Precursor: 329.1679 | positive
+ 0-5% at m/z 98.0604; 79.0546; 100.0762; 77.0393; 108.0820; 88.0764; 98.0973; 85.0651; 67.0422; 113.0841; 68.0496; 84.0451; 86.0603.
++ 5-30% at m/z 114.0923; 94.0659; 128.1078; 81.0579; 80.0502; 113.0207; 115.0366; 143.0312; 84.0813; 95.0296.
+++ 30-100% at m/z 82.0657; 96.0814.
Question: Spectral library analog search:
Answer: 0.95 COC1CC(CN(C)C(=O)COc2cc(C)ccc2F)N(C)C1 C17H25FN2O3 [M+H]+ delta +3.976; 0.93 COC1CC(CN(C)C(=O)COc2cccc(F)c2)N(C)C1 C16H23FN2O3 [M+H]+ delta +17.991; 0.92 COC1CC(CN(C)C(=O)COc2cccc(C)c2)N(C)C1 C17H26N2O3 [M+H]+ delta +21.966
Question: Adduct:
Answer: [M+H]+
Question: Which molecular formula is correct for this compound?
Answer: C16H22F2N2O3
Question: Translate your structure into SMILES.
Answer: COC1CC(CN(C)C(=O)COc2ccc(F)cc2F)N(C)C1
Question: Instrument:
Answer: Bruker timsTOF Pro 2
Question: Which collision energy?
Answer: 60 eV
Question: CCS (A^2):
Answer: 172.6
